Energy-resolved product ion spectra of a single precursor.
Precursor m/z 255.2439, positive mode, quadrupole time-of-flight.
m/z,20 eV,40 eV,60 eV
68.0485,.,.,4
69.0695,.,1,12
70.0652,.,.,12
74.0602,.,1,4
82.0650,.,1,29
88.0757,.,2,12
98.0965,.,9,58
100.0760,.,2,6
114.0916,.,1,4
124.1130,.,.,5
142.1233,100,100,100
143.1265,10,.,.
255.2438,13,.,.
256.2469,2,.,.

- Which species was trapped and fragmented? [M+H]+
- Elemental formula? C15H30N2O
- What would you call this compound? 2-{4-[(cycloheptylamino)methyl]piperidin-1-yl}ethan-1-ol
- Annotation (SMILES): C1CC(CNC2CCCCCC2)CCN1CCO
